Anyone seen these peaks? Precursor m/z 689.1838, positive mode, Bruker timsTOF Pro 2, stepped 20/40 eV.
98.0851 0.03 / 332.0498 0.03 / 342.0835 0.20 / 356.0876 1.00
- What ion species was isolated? [2M+Na]+
- From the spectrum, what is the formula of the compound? C15H15F4NO3
